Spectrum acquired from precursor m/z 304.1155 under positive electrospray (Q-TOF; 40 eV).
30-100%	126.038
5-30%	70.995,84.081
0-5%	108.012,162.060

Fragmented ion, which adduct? [M+H]+. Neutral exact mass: 303.1075. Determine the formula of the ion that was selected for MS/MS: C12H22N3O2S2+. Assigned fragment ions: 126.038 C6H8NS+, 84.081 C5H10N+. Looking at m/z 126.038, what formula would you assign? C6H8NS+. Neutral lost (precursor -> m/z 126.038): C6H14N2O2S. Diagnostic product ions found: 84.081 = tetrahydropyridinium (piperidine type). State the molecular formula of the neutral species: C12H21N3O2S2. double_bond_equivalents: 4. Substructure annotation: secondary amine, sulfonamide, piperidine, thiazole. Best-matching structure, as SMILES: CCc1nc(CNC2CCN(S(C)(=O)=O)CC2)cs1. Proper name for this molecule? N-[(2-ethyl-1,3-thiazol-4-yl)methyl]-1-methanesulfonylpiperidin-4-amine.
